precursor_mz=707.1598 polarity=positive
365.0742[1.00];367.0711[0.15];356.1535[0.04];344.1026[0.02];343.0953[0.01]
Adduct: [2M+Na]+
Formula: C15H16F2N2O3S
Precursor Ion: C30H32F4N4NaO6S2+
Rdbe: 8
Instrument: Bruker timsTOF Pro 2
Collision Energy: 40 eV
Ccs: 242.9
